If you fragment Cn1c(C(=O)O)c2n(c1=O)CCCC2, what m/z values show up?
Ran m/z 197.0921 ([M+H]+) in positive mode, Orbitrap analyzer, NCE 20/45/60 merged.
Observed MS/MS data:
> 30 %: m/z 197.0923
5–30 %: m/z 42.0337 86.0034 109.0396 155.0452
≤ 5 %: m/z 68.0129 94.0651 106.9999 127.0502 151.0867 153.1024
